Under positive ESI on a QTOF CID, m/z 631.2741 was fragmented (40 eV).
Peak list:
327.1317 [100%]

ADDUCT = [2M+Na]+
FORMULA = C16H20N2O4
